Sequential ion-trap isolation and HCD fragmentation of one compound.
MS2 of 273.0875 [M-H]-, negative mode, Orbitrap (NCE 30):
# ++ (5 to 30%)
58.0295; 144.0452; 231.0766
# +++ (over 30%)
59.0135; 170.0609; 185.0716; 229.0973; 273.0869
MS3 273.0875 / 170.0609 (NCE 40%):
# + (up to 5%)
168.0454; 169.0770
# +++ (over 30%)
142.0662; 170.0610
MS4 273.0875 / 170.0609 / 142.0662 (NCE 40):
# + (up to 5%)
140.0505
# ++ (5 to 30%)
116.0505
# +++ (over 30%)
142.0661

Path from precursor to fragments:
C14H13N2O4-, minus C3H5NO3 gives C11H8NO-, minus CO gives C10H8N-
Question: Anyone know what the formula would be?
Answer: C14H14N2O4
Question: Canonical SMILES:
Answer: CC(=O)NC(Cc1c[nH]c2ccccc(=O)c12)C(=O)O
